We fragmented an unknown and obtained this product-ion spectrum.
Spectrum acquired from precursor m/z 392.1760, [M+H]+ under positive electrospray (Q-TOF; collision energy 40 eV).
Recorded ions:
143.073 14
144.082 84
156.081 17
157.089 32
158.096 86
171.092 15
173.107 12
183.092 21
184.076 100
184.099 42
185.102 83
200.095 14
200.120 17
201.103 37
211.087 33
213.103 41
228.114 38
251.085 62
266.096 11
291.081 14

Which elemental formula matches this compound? C18H25N5O3S
Which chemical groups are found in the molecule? amide; sulfonamide; benzene ring
Deduced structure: CCC(C)NC(=O)c1nnn(-c2cccc3c2CCN(S(C)(=O)=O)C3)c1C
